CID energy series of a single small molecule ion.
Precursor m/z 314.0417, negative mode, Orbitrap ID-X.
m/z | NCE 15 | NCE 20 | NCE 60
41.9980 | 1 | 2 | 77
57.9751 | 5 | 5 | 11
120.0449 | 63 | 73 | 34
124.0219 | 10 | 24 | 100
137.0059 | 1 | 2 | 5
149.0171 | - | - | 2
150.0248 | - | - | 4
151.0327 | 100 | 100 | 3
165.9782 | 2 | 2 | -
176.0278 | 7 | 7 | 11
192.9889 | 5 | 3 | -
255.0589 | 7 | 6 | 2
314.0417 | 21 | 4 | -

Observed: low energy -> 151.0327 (C7H7N2S-) base peak; high energy -> 124.0219 (C6H6NS-) base peak.
{"adduct": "[M-H]-", "fragments": "151.0327 C7H7N2S-, 124.0219 C6H6NS-, 120.0449 C7H6NO-, 57.9751 CNS-, 41.9980 CNO-", "formula": "C15H13N3OS2", "smiles": "Cc1sc(NC(=S)NC(=O)c2ccccc2)c(C#N)c1C"}
